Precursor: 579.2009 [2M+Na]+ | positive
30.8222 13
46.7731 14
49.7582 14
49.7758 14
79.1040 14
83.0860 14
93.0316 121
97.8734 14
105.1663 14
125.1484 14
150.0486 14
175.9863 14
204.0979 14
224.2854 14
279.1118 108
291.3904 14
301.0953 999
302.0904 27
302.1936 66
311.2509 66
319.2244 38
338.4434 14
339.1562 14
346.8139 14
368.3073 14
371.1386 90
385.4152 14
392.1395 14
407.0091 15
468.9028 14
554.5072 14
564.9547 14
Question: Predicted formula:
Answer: C17H14N2O2
Question: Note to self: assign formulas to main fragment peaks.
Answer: 301.0953 C17H14N2NaO2+
Question: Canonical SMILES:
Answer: Cc1ccc(NC(=O)c2nccc3ccccc23)cc1O
Question: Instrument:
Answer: Bruker timsTOF Pro 2
Question: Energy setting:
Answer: 40 eV
Question: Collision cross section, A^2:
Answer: 277.9
